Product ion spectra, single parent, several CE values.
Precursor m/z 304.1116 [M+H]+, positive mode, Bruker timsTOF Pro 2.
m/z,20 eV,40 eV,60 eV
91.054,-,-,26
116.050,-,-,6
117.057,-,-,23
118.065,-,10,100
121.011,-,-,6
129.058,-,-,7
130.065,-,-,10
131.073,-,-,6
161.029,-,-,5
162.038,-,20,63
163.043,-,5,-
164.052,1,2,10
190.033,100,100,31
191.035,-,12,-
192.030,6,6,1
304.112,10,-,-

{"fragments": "190.033 C10H8NOS+, 162.038 C9H8NS+", "formula": "C15H17N3O2S", "smiles": "N1C(=O)CCC1CNC(=O)c1sc2nccc(C)c2c1C", "name": "3,4-dimethyl-N-{[(2R)-5-oxopyrrolidin-2-yl]methyl}thieno[2,3-b]pyridine-2-carboxamide"}
